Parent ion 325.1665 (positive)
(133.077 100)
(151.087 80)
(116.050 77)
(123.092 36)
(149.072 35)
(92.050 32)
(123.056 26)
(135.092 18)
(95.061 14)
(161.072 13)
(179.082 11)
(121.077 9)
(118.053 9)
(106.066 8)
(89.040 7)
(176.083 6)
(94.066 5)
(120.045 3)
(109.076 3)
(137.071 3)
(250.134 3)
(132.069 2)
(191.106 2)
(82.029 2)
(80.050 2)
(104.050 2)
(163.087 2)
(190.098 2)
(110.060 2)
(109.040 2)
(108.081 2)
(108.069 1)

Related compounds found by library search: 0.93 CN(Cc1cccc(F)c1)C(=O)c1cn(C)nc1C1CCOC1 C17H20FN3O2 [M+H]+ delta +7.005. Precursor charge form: [M+H]+. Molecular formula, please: C18H20N4O2. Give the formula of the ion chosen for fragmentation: C18H21N4O2+. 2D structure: C1COCC1c1nn(C)cc1C(=O)N(C)Cc1cccc(C#N)c1. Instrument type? Bruker timsTOF Pro 2. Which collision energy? 40 eV. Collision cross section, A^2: 177.1.
